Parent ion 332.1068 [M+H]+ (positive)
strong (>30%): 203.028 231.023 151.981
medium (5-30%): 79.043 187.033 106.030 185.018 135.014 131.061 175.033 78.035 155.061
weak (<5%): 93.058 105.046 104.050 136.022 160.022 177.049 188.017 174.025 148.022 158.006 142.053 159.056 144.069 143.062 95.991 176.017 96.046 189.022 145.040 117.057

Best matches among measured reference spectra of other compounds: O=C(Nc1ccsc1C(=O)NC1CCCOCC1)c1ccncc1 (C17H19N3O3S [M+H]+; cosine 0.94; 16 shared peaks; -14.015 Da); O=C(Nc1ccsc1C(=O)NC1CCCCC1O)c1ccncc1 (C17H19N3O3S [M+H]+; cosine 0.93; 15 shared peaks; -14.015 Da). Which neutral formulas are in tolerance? C9H17N9OS2 (-0.7 ppm), C16H17N3O3S (+1.4 ppm), C11H23FNO5PS (-7.1 ppm), C11H15F2N7OS (-9.6 ppm); 66 CHNOPSFCl formulas within 10 ppm. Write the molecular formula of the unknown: C16H17N3O3S. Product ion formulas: 231.023 C11H7N2O2S+; 203.028 C10H7N2OS+; 187.033 C10H7N2S+; 185.018 C10H5N2S+; 151.981 C6H2NO2S+; 135.014 C7H5NS+; 106.030 C6H4NO+; 79.043 C5H5N+. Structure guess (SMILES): O=C(Nc1ccsc1C(=O)NC1CCCOC1)c1ccncc1. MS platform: Bruker timsTOF Pro 2. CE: 60 eV. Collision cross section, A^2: 188.4.
